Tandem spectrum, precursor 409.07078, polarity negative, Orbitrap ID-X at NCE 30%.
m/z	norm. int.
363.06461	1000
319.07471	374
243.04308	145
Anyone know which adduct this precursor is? [M+HCOO]-. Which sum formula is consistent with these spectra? C19H13ClN4O2. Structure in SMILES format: O=C(O)c1cccc(Nc2c(-c3cccc(Cl)c3)nc3cnccn23)c1.
